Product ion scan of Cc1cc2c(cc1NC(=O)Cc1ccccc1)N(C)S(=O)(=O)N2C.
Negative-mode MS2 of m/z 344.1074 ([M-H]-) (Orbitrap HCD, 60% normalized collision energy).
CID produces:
41.9980, 192; 91.0546, 999; 145.0637, 73; 160.0872, 63; 161.0586, 157; 172.0509, 131; 176.0820, 116; 186.0663, 213
